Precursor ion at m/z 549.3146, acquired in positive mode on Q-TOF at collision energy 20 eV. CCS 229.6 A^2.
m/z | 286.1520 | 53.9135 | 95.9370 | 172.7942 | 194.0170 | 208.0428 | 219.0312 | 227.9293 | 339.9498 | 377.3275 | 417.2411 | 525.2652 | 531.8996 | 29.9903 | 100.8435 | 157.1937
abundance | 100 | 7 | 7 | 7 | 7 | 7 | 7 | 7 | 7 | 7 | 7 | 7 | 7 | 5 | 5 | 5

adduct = [2M+Na]+
formula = C14H21N3O2
